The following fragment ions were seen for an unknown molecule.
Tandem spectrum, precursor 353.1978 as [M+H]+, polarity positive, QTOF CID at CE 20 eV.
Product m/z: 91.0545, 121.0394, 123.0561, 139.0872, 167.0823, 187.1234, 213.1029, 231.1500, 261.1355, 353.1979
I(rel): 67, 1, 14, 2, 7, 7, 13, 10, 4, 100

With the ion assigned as [M+H]+, the free molecule has mass 353.1978 - 1.0073 = 352.1905.
10 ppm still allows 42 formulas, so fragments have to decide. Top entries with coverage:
C11H26FN8O2P +1.4 ppm, 100%
C20H24N4O2 +1.7 ppm, 100%
C10H22F2N10O2 +2.8 ppm, 99%
C10H25FN10OS -3.5 ppm, 99%
C13H21FN10O +6.1 ppm, 95%
Tie-break: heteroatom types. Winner C20H24N4O2 (+1.7 ppm, RDBE 11); runner-up C11H26FN8O2P needs more element kinds.
So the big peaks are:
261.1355 C13H17N4O2+, loss of toluene (C7H8)
213.1029 C13H13N2O+, loss of C7H12N2O
187.1234 C12H15N2+, loss of C8H10N2O2
167.0823 C8H11N2O2+, loss of C12H14N2
123.0561 C6H7N2O+, loss of C14H18N2O
91.0545 C7H7+, loss of C13H18N4O2; benzyl/tropylium
Explained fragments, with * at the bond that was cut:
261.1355 *n1ncc(C(=O)N2CCCC3C(=O)NCC32)c1CC
213.1029 *C(=O)c1cnn(Cc2ccccc2)c1CC
187.1234 *c1cnn(Cc2ccccc2)c1CC
167.0823 *C(=O)N1CCCC2C(=O)NCC21
The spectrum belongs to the C20H24N4O2 compound CCc1c(C(=O)N2CCCC3C(=O)NCC32)cnn1Cc1ccccc1.
